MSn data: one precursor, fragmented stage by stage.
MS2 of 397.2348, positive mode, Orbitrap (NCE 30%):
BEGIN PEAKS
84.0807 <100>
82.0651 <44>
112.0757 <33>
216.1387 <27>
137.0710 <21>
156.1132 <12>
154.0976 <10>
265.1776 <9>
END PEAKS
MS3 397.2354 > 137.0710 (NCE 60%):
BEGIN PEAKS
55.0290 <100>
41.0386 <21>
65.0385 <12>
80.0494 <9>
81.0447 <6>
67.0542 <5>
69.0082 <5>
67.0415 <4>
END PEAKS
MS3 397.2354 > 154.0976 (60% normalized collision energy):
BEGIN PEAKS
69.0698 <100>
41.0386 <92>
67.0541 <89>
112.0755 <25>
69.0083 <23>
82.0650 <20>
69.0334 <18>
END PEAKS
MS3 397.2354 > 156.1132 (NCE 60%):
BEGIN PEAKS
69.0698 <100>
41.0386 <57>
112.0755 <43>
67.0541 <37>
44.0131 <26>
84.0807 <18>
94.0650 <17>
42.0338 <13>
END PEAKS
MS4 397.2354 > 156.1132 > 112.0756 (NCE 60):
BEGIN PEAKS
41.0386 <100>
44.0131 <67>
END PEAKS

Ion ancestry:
C21H29N6O2+ -(C14H20N4O)-> C7H9N2O+
1. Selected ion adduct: [M+H]+
2. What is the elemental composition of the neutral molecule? C21H28N6O2
3. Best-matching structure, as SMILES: O=C(NC1CCN(C(=O)CCc2ccccc2)CC1)C1CCc2nnnn2CC1
4. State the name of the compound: N-[1-(3-phenylpropanoyl)piperidin-4-yl]-5H,6H,7H,8H,9H-[1,2,3,4]tetrazolo[1,5-a]azepine-7-carboxamide
